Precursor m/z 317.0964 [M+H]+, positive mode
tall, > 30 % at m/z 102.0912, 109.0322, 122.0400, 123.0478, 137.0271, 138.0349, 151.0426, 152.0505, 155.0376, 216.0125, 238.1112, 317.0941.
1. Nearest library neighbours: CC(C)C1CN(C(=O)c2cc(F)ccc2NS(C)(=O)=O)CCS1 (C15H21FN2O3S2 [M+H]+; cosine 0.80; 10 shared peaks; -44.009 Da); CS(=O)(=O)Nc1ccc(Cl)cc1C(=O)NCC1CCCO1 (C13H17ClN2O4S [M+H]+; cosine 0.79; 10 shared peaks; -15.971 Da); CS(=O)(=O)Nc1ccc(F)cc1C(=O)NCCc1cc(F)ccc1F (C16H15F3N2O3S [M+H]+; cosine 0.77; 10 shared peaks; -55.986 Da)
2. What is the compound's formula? C13H17FN2O4S
3. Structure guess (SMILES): CS(=O)(=O)Nc1ccc(F)cc1C(=O)NC1CCOCC1
4. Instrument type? Orbitrap ID-X, MSn scans merged into one pseudo-MS2
5. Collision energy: merged NCE 20/30/40/60
